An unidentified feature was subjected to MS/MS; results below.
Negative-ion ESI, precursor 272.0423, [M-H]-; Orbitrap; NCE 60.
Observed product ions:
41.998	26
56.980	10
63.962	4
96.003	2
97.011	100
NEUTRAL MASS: 273.0493
PRECURSOR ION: C11H14NO3S2-
FRAGMENTS: 97.011 C5H5S-; 56.980 C2HS-; 41.998 CNO-
DIAGNOSTIC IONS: 41.998 = cyanate
FORMULA: C11H15NO3S2
RDBE: 5
GROUPS: amide, sulfonamide, thiophene
SMILES: CCC1(S(=O)(=O)NC(=O)c2ccc(C)s2)CC1
